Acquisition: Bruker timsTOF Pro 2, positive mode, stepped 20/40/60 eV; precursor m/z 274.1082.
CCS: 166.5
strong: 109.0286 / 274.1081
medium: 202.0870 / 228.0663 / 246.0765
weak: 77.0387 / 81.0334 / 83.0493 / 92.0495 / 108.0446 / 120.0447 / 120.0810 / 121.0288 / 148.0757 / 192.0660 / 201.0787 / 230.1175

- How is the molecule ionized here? [M+H]+
- What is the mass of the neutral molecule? 273.1001
- Best-matching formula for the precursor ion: C15H16NO4+
- Assign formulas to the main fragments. 246.0765 C13H12NO4+, 228.0663 C13H10NO3+, 202.0870 C12H12NO2+, 109.0286 C6H5O2+, 83.0493 C5H7O+
- Parent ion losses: C2H4 (ethylene) to 246.0765; C2H6O (ethanol) to 228.0663
- Which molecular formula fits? C15H15NO4
- What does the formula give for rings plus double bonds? 9
- In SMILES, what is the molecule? CCOC(=O)c1ccc(NC(=O)c2occc2C)cc1
